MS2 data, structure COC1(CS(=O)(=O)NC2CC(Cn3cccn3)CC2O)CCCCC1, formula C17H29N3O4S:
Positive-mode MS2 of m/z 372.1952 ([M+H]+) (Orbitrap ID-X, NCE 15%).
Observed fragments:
+++ (>30%): 340.1687 [C16H26N3O3S+]. ++ (5-30%): 244.0751 [C9H14N3O3S+] 182.1287 [C9H16N3O+] 372.1948 [C17H30N3O4S+] 276.2071 164.1182 [C9H14N3+] 95.0854 [C7H11+] 322.1583 [C16H24N3O2S+].
